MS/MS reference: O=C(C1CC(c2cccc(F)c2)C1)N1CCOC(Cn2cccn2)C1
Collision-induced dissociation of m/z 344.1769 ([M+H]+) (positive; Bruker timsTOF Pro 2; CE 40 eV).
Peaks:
[100.0762/13 "C5H10NO+",107.0609/3 "C6H7N2+",109.0454/45 "C7H6F+",125.0718/14,129.0704/9 "C10H9+",134.0534/7 "C9H7F+",147.0611/6 "C10H8F+",149.0766/100 "C10H10F+",168.1138/62]
CCS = 185.2
